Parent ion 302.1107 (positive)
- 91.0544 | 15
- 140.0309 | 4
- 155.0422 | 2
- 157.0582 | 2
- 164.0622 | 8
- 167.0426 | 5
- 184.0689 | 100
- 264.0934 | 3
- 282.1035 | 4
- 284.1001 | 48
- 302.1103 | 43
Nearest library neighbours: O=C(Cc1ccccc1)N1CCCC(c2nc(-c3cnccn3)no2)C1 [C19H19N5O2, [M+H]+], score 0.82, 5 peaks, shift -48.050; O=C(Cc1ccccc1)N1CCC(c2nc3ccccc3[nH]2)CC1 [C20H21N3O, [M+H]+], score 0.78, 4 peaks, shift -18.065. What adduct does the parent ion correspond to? [M+H]+. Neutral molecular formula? C16H13F2N3O. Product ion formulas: 284.1001 C16H12F2N3+; 184.0689 C8H8F2N3+; 91.0544 C7H7+. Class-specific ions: 91.0544 = benzyl/tropylium. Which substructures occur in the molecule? aniline nitrogen; benzene ring; aryl fluoride. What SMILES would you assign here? Fc1ccc(NCc2noc(Cc3ccccc3)n2)cc1F. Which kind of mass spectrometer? Bruker timsTOF Pro 2. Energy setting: 20 eV. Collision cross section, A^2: 170.2.
